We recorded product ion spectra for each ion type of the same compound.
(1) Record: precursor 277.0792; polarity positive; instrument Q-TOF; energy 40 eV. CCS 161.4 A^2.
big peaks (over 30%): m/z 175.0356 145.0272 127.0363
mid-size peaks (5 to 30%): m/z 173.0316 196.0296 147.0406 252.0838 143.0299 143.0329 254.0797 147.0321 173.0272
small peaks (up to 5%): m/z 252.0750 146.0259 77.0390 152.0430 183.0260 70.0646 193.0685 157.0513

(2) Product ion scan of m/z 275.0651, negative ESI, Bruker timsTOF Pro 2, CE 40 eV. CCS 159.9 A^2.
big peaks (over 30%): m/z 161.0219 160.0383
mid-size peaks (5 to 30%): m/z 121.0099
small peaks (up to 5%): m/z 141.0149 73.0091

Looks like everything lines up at 276.0719 from 277.0792 as [M+H]+, 276.0724 from 275.0651 as [M-H]- neutral.
1. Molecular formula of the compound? C11H11F3N2O3
2. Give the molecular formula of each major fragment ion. from the [M-H]- precursor, 161.0219 C7H4F3O-, 121.0099 C7H2FO-
3. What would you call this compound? 3-methyl-1-{2-[3-(trifluoromethyl)phenoxy]acetyl}urea
4. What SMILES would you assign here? CNC(=O)NC(=O)COc1cccc(C(F)(F)F)c1
